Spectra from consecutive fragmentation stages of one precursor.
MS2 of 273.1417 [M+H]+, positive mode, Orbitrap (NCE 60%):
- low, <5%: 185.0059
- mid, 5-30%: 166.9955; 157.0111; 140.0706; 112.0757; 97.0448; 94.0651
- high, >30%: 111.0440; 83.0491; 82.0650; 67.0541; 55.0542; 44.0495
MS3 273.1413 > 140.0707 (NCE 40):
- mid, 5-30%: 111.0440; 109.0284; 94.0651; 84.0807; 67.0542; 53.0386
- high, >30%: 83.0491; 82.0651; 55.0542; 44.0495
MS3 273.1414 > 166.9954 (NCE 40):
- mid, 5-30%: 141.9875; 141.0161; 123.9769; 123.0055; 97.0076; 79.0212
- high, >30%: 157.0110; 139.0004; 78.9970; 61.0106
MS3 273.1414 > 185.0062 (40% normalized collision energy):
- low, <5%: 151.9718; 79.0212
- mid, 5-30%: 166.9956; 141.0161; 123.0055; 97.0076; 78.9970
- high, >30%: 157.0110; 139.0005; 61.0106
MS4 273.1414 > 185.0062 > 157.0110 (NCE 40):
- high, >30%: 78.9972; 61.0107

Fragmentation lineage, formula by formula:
C13H19F2N2O2+ -(C6H9F2N)-> C7H10NO2+
1. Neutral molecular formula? C13H18F2N2O2
2. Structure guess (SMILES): C1C(NC(=O)C23CNCC2COC3)CC12CC2(F)F
